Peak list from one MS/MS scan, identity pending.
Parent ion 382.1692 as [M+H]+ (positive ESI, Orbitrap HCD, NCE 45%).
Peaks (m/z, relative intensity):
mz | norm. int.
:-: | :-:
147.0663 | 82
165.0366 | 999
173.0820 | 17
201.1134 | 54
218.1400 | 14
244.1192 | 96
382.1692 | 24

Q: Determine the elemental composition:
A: C20H23N5OS
Q: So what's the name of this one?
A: N-(1-{[1,2,4]TRIAZOLO[4,3-A]PYRIDIN-3-YL}PIPERIDIN-4-YL)-4,5,6,7-TETRAHYDRO-1-BENZOTHIOPHENE-2-CARBOXAMIDE
Q: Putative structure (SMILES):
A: c1(N2CCC(NC(=O)c3cc4c(s3)CCCC4)CC2)nnc2ccccn12
